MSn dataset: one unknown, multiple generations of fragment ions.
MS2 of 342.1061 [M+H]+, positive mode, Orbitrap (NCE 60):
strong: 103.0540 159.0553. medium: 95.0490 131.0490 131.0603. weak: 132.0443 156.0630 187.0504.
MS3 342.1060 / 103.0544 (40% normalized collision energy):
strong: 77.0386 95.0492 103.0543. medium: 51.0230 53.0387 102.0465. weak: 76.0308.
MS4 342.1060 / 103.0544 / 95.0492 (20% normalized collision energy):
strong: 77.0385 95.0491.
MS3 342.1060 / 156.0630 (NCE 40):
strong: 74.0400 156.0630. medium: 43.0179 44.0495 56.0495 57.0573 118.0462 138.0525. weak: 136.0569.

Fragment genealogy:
C15H15F3N3O3+, minus C10H6N2O2 gives C5H9F3NO+
Question: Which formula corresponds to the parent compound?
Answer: C15H14F3N3O3
Question: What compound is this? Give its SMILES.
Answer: c1ccc2c(CC(=O)N3CCOC(C(F)(F)F)C3)n[nH]c(=O)c2c1
